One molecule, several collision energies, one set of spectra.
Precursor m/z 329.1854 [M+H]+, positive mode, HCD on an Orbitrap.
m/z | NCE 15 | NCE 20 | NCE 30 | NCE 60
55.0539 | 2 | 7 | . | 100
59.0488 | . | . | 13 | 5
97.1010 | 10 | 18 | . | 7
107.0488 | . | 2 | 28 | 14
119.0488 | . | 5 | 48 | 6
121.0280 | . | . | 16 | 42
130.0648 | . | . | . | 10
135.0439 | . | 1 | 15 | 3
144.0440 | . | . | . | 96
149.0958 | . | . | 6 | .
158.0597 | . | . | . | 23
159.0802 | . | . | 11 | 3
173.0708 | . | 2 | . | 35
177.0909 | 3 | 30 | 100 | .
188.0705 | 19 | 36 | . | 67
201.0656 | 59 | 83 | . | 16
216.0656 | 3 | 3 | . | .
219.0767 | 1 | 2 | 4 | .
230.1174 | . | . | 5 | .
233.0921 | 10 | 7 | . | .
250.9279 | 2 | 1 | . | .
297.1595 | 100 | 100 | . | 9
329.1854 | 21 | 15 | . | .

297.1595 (C18H21N2O2+) dominates at low energy and 55.0539 (C4H7+) at high energy.
Formula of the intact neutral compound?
C19H24N2O3
Candidate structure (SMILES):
COC(=O)c1cn(CC(=O)NC2CCCCCC2)c2ccccc12
